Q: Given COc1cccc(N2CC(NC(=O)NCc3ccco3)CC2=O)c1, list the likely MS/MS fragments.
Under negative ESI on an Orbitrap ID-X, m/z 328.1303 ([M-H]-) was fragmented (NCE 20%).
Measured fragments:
ABUNDANT, 30-100%: m/z 96.045 [C5H6NO-]	188.071 [C11H10NO2-]
LESS ABUNDANT, 5-30%: m/z 41.998 [CNO-]	139.051 [C6H7N2O2-]	189.066 [C10H9N2O2-]	328.130 [C17H18N3O4-]
